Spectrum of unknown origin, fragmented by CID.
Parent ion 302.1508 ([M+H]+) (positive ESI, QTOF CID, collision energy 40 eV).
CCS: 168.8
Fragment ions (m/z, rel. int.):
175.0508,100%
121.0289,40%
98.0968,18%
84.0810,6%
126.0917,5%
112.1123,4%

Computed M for [M+H]+: 302.1508 - 1.0073 = 301.1435
30 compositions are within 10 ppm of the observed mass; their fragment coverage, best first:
C9H19N9OS +0.7 ppm, 100%
C13H20FN3O4 -0.9 ppm, 100%
C16H19N3O3 +2.9 ppm, 100%
Parsimony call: C16H19N3O3 (+2.9 ppm, RDBE 9) beats C9H19N9OS, which covers the fragments equally but needs more heteroatom kinds.
Taking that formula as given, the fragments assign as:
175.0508 C9H7N2O2+, loss of C7H13NO
126.0917 C7H12NO+, loss of C9H8N2O2
112.1123 C7H14N+, loss of C9H6N2O3
98.0968 C6H12N+, loss of C10H8N2O3
84.0810 C5H10N+, loss of C11H10N2O3
Putative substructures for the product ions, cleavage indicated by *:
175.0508 *COc1ccccc1-c1nnco1
126.0917 *C(=O)N1CCCCCC1
98.0968 *N1CCCCCC1
The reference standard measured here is 1-(azepan-1-yl)-2-[2-(1,3,4-oxadiazol-2-yl)phenoxy]ethan-1-one, C16H19N3O3, O=C(COc1ccccc1-c1nnco1)N1CCCCCC1.
